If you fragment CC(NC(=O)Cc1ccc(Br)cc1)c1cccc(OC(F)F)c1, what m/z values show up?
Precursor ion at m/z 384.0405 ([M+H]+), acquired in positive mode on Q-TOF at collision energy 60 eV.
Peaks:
+++, > 30 %: m/z 77.0386 103.0545 121.0655 168.9655
++, 5–30 %: m/z 90.0461 91.0543 93.0702 131.0492 171.0623 193.1021
+, ≤ 5 %: m/z 89.0386
